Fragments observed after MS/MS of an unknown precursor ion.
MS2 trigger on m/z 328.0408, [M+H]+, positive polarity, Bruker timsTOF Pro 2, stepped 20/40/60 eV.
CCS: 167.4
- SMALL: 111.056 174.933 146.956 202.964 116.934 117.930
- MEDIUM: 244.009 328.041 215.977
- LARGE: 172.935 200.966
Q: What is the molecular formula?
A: C11H14BrN5O2
Q: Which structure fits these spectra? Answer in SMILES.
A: CC(NC(=O)c1c(Br)cnn1CC)c1noc(C)n1
